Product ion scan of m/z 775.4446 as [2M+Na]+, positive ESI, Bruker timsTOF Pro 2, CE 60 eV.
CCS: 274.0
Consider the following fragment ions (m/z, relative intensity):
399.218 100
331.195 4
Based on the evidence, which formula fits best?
C20H29FN4O2
Precursor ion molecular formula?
C40H58F2N8NaO4+
Write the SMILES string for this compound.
CC(=O)NC1CCCN(C(=O)CN2CCC(Nc3ccccc3F)CC2)C1
What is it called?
N-[1-(2-{4-[(2-fluorophenyl)amino]piperidin-1-yl}acetyl)piperidin-3-yl]acetamide
